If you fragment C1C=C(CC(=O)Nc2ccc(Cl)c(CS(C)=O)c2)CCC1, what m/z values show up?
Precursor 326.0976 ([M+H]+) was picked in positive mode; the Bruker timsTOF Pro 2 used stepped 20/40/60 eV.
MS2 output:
mass|relative abundance
95.0861|100
140.0265|35
262.1002|30
263.1071|25
168.0215|10
326.0989|9
220.0895|8
77.0393|8
113.0155|6
67.0549|6
93.0704|6
106.0658|5
142.0418|4
79.0548|4
125.0156|4
107.0728|3
CCS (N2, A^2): 174.8
